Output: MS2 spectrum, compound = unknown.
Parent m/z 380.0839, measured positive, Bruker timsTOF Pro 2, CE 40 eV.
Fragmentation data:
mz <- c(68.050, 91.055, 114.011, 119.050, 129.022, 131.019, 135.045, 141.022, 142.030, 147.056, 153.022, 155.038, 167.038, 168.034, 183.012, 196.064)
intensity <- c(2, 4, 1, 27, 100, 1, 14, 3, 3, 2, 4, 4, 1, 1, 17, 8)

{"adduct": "[M+H]+", "formula": "C17H18ClN3O3S", "smiles": "O=S(=O)(c1ccc2c(c1)CCO2)N1CCN(c2ncccc2Cl)CC1"}
